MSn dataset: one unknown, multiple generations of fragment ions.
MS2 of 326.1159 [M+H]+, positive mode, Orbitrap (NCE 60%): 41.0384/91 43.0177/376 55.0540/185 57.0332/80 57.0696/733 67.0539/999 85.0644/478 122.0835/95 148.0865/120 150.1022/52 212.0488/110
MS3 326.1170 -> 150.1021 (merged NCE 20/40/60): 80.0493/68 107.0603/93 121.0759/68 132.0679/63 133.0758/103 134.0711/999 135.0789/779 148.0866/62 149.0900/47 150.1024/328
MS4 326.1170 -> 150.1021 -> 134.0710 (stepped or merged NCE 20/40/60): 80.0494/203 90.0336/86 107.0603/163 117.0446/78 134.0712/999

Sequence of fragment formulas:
C14H20N3O4S+ -(C6H8O4S)-> C8H12N3+ -(CH4)-> C7H8N3+
formula	C14H19N3O4S
smiles	CN1c2ccc(NC(=O)C3CCOCC3)cc2N(C)S1(=O)=O
